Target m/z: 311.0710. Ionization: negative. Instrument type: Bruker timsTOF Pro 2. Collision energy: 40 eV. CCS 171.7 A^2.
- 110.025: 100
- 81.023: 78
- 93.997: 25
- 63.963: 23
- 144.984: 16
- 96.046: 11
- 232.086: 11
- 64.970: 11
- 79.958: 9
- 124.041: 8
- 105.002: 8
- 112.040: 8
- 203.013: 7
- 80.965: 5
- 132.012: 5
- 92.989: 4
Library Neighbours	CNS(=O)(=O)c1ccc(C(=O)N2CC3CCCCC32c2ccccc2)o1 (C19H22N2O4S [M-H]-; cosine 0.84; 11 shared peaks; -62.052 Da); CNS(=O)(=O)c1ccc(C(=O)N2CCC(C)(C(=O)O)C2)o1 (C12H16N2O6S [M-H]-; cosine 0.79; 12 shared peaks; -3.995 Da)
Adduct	[M-H]-
Formula	C13H16N2O5S
Fragments	144.984 C4H3NO3S-; 110.025 C5H4NO2-; 93.997 CH4NO2S-; 81.023 C4H3NO-; 63.963 O2S-
Smiles	CNS(=O)(=O)c1ccc(C(=O)NC(C)Cc2ccco2)o1
